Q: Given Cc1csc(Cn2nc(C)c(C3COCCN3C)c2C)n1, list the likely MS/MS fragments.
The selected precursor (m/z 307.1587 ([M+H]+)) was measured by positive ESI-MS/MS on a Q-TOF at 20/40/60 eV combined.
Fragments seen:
above 30% of base peak: 307.1595 [C15H23N4OS+] 112.0220 [C5H6NS+] | 5-30%: 250.1017 [C12H16N3OS+] 234.1069 [C12H16N3S+] 100.0762 [C5H10NO+] 85.0108 72.0029 70.9951
